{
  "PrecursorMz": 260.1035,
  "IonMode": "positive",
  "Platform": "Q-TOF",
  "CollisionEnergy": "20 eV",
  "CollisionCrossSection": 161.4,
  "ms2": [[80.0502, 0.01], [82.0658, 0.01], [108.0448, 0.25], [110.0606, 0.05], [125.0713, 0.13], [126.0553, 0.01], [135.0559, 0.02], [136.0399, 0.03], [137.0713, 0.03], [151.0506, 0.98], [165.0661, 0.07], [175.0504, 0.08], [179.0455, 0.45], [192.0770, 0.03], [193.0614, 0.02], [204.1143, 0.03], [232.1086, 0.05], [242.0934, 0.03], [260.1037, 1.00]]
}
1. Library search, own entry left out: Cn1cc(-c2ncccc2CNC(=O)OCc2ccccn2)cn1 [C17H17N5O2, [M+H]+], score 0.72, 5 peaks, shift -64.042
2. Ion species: [M+H]+
3. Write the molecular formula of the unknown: C13H13N3O3
4. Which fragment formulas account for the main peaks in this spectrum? 232.1086 C12H14N3O2+; 151.0506 C7H7N2O2+; 125.0713 C6H9N2O+; 110.0606 C6H8NO+; 108.0448 C6H6NO+
5. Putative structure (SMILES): COc1ccnc(NC(=O)c2cc(C3CC3)no2)c1
